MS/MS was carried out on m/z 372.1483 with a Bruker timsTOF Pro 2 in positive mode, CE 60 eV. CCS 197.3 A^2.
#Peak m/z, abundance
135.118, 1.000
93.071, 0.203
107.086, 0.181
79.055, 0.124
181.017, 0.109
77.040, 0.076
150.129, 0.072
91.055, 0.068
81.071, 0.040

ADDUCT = [M+H]+
FORMULA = C20H22ClN3O2
PRECURSOR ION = C20H23ClN3O2+
FRAGMENTS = 181.017 C8H6ClN2O+; 150.129 C10H16N+; 135.118 C10H15+; 107.086 C8H11+; 93.071 C7H9+; 81.071 C6H9+; 79.055 C6H7+; 77.040 C6H5+
RDBE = 11
GROUPS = amide, benzene ring, pyrimidine, aryl chloride
SMILES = c1nc2ccc(Cl)cc2c(=O)n1CC(=O)NC12CC3CC(CC(C3)C1)C2
